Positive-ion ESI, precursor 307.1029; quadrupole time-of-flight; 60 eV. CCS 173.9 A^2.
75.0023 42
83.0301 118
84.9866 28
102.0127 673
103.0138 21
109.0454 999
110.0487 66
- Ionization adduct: [M+H]+
- what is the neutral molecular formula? C14H15FN4OS
- Precursor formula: C14H16FN4OS+
- Which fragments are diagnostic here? 109.0454 = fluorobenzyl
- Proposed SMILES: n1csc(NC(=O)NC(c2ccc(F)cc2)C2CCC2)n1
- What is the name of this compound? 1-[cyclobutyl(4-fluorophenyl)methyl]-3-(1,3,4-thiadiazol-2-yl)urea
